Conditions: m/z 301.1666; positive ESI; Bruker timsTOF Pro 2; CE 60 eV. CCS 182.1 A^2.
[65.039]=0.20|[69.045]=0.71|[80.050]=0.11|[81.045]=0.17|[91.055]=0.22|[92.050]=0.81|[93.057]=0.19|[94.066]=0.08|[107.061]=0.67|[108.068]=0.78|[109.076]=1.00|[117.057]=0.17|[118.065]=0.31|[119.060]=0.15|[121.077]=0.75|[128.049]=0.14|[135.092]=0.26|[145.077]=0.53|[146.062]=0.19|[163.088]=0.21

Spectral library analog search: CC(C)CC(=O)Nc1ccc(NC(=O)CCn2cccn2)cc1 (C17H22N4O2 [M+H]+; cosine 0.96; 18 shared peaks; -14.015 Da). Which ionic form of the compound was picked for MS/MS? [M+H]+. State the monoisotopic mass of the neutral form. 300.1586. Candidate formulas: C16H20N4O2 (+2.3 ppm), C16H28OS2 (+3.9 ppm), C10H22F2N4O4 (-5.3 ppm), C9H25FN6S2 (+9.0 ppm); 25 CHNOPSFCl formulas within 10 ppm. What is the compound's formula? C16H20N4O2. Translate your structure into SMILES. CC(C)C(=O)Nc1ccc(NC(=O)CCn2cccn2)cc1.
